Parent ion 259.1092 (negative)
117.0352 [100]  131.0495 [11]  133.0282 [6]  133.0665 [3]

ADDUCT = [M-H]-
CANDIDATE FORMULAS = C14H16N2O3 (+1.5 ppm), C11H17FN2O4 (-2.9 ppm), C13H21ClO3 (-5.6 ppm), C12H13FN6 (-8.1 ppm), C14H19ClF2 (+8.2 ppm); 18 CHNOPSFCl formulas within 10 ppm
FORMULA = C14H16N2O3
FRAGMENTS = 117.0352 C8H5O-
GROUPS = amide; benzene ring; furan
SMILES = CC(C)(CC(N)=O)NC(=O)c1coc2ccccc12
INSTRUMENT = Bruker timsTOF Pro 2
COLLISION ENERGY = 60 eV
CCS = 160.5
